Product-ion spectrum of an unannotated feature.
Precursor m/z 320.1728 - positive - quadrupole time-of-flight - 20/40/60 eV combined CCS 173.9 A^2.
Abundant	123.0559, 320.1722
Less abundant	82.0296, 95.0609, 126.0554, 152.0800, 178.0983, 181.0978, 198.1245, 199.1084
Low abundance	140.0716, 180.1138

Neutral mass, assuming [M+H]+: 320.1728 - 1.0073 = 319.1655 Da.
Within 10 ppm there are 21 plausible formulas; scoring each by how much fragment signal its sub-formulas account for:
C12H22FN5O4 -0.2 ppm, 100%
C13H26N3O4P -1.8 ppm, 94%
C15H21N5O3 +3.4 ppm, 100%
C9H22N9O2P +6.6 ppm, 100%
C10H19F2N9O -8.0 ppm, 97%
Parsimony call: C15H21N5O3 (+3.4 ppm, RDBE 8) beats C12H22FN5O4, which covers the fragments equally but needs more heteroatom kinds.
Key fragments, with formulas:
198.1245 C9H16N3O2+, loss of C6H6N2O
181.0978 C9H13N2O2+, loss of C6H9N3O
178.0983 C9H12N3O+, loss of C6H10N2O2
126.0554 C6H8NO2+, loss of C9H14N4O
123.0559 C6H7N2O+, loss of C9H15N3O2
For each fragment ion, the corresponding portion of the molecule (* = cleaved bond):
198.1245 *N1CC(N2CC(C(=O)NC)CC2=O)C1
181.0978 *CC(C*)N1CC(C(=O)NC)CC1=O
178.0983 *C1CN(C(=O)c2nc(C)[nH]c2C)C1
126.0554 *CC(CC(*)=O)C(=O)NC
Name: 1-[1-(2,5-dimethyl-1H-imidazole-4-carbonyl)azetidin-3-yl]-N-methyl-5-oxopyrrolidine-3-carboxamide; Formula: C15H21N5O3; SMILES: CNC(=O)C1CC(=O)N(C2CN(C(=O)c3nc(C)[nH]c3C)C2)C1
